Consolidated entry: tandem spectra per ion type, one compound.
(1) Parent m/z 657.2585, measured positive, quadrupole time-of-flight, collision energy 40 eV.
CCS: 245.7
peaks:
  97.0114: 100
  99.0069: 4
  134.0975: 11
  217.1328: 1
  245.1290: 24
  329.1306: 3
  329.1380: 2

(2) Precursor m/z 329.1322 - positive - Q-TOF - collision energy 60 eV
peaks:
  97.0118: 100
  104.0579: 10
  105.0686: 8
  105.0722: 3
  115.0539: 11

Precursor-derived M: 328.1256 from 657.2585 as [2M+H]+; 328.1249 from 329.1322 as [M+H]+.
Formula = C18H20N2O2S
Fragments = from the [M+H]+ precursor, 115.0539 C9H7+, 105.0686 C8H9+, 97.0118 C5H5S+
Smiles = O=C1CCC(C(=O)N(CCc2ccccc2)Cc2cccs2)N1
